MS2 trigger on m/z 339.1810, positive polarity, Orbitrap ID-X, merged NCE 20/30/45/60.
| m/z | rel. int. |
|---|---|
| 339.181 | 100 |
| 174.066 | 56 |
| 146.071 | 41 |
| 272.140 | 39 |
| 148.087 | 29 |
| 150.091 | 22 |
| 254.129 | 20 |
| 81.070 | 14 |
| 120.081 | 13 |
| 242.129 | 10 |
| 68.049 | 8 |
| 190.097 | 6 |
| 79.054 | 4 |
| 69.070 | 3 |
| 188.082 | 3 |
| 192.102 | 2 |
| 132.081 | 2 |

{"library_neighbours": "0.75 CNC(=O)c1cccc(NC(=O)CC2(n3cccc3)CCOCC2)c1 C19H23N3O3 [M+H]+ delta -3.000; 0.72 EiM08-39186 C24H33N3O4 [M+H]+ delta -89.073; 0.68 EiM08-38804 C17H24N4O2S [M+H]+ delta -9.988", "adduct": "[M+H]+", "neutral_mass": "338.1743", "formula": "C19H22N4O2", "smiles": "c1(NC(=O)CC2(n3cccc3)CCOCC2)ccc2nc(C)[nH]c2c1", "name": "N-(2-methyl-1H-benzimidazol-6-yl)-2-[4-(1H-pyrrol-1-yl)tetrahydro-2H-pyran-4-yl]acetamide"}
